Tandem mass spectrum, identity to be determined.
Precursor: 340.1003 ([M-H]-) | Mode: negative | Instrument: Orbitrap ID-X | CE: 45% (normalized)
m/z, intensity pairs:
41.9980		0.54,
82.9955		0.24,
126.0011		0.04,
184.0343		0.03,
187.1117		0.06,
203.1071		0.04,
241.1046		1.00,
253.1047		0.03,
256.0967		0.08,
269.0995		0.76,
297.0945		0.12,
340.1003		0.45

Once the [M-H]- adduct is accounted for, M = 340.1003 + 1.0073 = 341.1076 Da.
Formula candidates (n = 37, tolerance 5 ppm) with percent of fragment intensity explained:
C9H17F2N7O3S -1.7 ppm, 100%
C19H19NO3S -2.9 ppm, 100%
C10H21FN5O3PS -3.2 ppm, 100%
C11H21ClFN5O2S -3.7 ppm, 99%
Tied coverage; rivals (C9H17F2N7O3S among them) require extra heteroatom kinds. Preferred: C19H19NO3S, -2.9 ppm, RDBE 11.
Identify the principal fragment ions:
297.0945 C18H17O2S-, loss of isocyanic acid (CHNO)
269.0995 C17H17OS-, loss of C2HNO2
256.0967 C15H14NO3-, loss of C4H4S
241.1046 C16H17S-, loss of C3HNO3
187.1117 C13H15O-, loss of C6H3NO2S
82.9955 C4H3S-, loss of C15H15NO3
41.9980 CNO-, loss of C18H18O2S; cyanate
Record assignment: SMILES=CC(C)(C)c1ccc(C2NC(=O)C(O)=C2C(=O)c2cccs2)cc1; formula=C19H19NO3S
